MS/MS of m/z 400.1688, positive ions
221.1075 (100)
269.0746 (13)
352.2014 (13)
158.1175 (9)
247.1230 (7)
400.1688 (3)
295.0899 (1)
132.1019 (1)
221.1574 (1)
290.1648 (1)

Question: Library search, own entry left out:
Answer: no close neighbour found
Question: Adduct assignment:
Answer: [M+H]+
Question: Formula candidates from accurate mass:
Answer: C21H25N3O3S (-0.3 ppm), C19H19F2N7O (-1.0 ppm), C24H21F4N (+1.3 ppm), C23H26ClNO3 (+3.5 ppm), C14H22FN9O2S (+3.5 ppm); 56 CHNOPSFCl formulas within 5 ppm
Question: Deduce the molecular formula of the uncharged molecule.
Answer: C21H25N3O3S
Question: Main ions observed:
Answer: 352.2014 C21H26N3O2+; 269.0746 C15H13N2OS+; 247.1230 C17H15N2+; 221.1075 C15H13N2+; 158.1175 C8H16NO2+
Question: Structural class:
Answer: Organoheterocyclic compounds / Benzothiazepines
Question: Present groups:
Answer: alcohol, tertiary amine, benzene ring, piperazine
Question: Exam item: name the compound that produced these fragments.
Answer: Quetiapine Sulfoxide
Question: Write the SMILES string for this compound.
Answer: [O-][S+]1c2ccccc2N=C(N2CCN(CCOCCO)CC2)c2ccccc21
Question: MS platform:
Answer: Orbitrap ID-X
Question: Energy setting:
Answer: NCE 30
